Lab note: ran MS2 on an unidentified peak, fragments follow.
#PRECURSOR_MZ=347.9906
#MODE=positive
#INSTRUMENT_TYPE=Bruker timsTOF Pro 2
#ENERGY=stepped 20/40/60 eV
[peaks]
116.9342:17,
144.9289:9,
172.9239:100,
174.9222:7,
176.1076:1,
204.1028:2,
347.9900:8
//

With [M+H]+ as the ion type, we get M = 347.9906 - 1.0073 = 346.9833.
Elemental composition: C12H14BrNO4S, +1.8 ppm, RDBE 6.
What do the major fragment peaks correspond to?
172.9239 C5H2BrO2+, loss of C7H13NO2S
144.9289 C4H2BrO+, loss of C8H13NO3S
116.9342 C3H2Br+, loss of C9H13NO4S
Fragments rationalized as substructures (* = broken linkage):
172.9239 *C(=O)c1coc(Br)c1
144.9289 *c1coc(Br)c1
Final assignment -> 5-bromo-N-(1,1-dioxo-1lambda6-thiolan-3-yl)-N-(prop-2-en-1-yl)furan-3-carboxamide, C12H14BrNO4S, C1CC(N(CC=C)C(=O)c2coc(Br)c2)CS1(=O)=O
